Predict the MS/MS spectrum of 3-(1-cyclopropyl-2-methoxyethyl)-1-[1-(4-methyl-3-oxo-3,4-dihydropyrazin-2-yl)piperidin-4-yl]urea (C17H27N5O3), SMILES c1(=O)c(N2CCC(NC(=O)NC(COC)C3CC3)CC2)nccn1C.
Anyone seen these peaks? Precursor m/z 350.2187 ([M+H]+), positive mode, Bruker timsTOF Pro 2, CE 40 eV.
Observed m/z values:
s [over 30%]:
235.1196, 192.1139, 164.0823, 138.0666
m [5 to 30%]:
190.0982, 99.0809, 67.0547
w [up to 5%]:
111.0556
